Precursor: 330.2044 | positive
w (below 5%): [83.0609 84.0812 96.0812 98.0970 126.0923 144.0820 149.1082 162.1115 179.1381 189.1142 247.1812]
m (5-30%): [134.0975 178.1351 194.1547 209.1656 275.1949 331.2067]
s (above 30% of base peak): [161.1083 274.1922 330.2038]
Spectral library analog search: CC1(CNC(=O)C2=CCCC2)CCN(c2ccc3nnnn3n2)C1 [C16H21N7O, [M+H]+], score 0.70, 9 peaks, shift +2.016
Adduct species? [M+H]+
Molecular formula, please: C16H23N7O
Major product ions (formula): 209.1656 C12H21N2O+, 194.1547 C12H20NO+, 161.1083 C10H13N2+, 149.1082 C9H13N2+, 134.0975 C9H12N+
Which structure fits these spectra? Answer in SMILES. CC1CC(CNC(=O)CC2CCC2)CN1c1ccc2nnnn2n1
Instrument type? Bruker timsTOF Pro 2
Which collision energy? 20 eV
CCS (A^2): 182.2
